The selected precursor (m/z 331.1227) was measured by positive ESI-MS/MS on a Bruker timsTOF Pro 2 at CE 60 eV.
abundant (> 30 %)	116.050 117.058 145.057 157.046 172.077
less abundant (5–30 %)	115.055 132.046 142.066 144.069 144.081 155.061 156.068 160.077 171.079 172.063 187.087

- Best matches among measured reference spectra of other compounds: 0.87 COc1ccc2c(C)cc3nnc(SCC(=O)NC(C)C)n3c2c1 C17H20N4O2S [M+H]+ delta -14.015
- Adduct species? [M+H]+
- Candidate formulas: C12H21ClF2N2O4 (-1.1 ppm), C16H18N4O2S (+1.1 ppm), C11H21F3N4S2 (-1.7 ppm), C16H23FO2S2 (+9.3 ppm), C14H28Cl2O2S (-9.9 ppm); 67 CHNOPSFCl formulas within 10 ppm
- Anyone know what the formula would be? C16H18N4O2S
- What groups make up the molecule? amide, methoxy, thioether, benzene ring, pyridine
- Compound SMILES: CCNC(=O)CSc1nnc2cc(C)c3ccc(OC)cc3n12
